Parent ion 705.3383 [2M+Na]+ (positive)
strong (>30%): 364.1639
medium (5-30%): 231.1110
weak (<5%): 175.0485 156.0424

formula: C19H23N3O3
fragments: 364.1639 C19H23N3NaO3+, 231.1110 C11H16N2NaO2+
smiles: CC(C)(C)n1nc(C(=O)OCc2ccccc2C(N)=O)cc1C1CC1
instrument: Bruker timsTOF Pro 2
collision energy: 40 eV
ccs: 251.4
